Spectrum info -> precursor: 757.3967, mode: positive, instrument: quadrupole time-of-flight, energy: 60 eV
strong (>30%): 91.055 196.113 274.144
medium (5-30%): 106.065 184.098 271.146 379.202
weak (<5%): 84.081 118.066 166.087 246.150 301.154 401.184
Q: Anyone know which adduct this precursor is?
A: [2M+H]+
Q: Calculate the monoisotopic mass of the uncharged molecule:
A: 378.1943
Q: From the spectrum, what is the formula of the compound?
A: C23H26N2O3
Q: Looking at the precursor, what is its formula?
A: C46H53N4O6+
Q: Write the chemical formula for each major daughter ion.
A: 274.144 C16H20NO3+, 196.113 C14H14N+, 184.098 C9H14NO3+, 106.065 C7H8N+, 91.055 C7H7+
Q: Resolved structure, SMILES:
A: O=C(C1CC(=O)N(c2ccccc2)C1)N1CCC(OCc2ccccc2)CC1
Q: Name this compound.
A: 4-[4-(benzyloxy)piperidine-1-carbonyl]-1-phenylpyrrolidin-2-one
